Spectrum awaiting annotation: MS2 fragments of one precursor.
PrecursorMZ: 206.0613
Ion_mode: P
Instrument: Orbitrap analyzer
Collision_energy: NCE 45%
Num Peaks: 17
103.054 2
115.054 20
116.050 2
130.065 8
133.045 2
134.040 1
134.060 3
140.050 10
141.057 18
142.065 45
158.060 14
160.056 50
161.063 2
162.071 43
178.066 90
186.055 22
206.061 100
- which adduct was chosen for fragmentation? [M+H]+
- Deduce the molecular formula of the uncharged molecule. C11H8FNO2
- Candidate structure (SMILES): Cc1cc(F)c2ncc(C(=O)O)cc2c1
